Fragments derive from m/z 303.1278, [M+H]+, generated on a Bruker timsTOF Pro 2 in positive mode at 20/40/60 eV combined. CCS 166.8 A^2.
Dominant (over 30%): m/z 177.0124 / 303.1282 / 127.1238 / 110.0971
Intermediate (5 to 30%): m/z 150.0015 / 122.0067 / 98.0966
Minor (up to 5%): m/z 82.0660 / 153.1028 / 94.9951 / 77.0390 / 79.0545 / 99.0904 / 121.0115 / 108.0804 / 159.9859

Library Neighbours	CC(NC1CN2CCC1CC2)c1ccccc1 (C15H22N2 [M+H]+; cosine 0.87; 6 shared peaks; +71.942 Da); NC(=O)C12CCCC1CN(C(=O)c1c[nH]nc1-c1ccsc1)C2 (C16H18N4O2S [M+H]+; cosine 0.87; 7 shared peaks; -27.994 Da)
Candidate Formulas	C15H18N4OS (+1.3 ppm), C12H25ClFO3P (-2.9 ppm), C12H16F2N4O3 (+4.9 ppm); 40 CHNOPSFCl formulas within 10 ppm
Formula	C15H18N4OS
Groups	amide, secondary amine, pyrrolidine, thiophene, pyrazole
Smiles	O=C(c1c[nH]nc1-c1ccsc1)N1CCC2(CCCN2)C1
Name	7-[3-(thiophen-3-yl)-1H-pyrazole-4-carbonyl]-1,7-diazaspiro[4.4]nonane
